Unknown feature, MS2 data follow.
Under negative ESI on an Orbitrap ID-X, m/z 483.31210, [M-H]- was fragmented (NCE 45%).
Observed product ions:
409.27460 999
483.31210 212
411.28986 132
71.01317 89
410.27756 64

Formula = C30H44O5
Smiles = C=C(C)C1CC=C2C(=CCC3(C)C(C(CCC=C(C)C)C(=O)O)C(O)CC23C)C1(C)CCC(=O)O
Name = Poricoic acid B
Main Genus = Wolfiporia
